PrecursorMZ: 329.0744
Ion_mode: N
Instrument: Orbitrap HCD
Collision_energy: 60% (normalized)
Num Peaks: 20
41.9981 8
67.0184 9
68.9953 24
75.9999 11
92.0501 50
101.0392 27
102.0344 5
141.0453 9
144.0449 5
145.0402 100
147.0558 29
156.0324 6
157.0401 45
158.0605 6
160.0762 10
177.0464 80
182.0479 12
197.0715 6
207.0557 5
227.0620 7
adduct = [M-H]-
formula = C14H13F3N2O4
smiles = c1cccc(C(=O)NCC(F)(F)F)c1NC(=O)C1CC1C(=O)O
